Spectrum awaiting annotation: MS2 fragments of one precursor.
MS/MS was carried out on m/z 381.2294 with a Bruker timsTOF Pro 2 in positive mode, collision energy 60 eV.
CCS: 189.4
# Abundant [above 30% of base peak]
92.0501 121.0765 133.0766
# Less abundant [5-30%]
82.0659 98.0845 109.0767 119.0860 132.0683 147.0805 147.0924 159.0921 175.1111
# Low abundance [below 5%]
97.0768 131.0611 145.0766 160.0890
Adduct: [M+H]+
Formula: C22H28N4O2
Smiles: Cc1cc2c(cc1C)OC(C(=O)NCc1cccnc1N1CCN(C)CC1)C2
Name: 5,6-dimethyl-N-{[2-(4-methylpiperazin-1-yl)pyridin-3-yl]methyl}-2,3-dihydro-1-benzofuran-2-carboxamide
